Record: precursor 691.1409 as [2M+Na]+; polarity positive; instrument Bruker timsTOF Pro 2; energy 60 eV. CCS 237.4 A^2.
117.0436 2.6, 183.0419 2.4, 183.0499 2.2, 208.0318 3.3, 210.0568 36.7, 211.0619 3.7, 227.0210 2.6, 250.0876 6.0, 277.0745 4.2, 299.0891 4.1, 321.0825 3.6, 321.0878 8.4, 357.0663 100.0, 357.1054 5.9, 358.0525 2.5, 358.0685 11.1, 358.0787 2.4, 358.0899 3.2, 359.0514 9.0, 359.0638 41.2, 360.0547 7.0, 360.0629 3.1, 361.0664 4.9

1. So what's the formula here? C13H19ClN2O4S
2. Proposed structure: Cc1noc(Cl)c1CC(=O)NC1CCCC(S(C)(=O)=O)C1
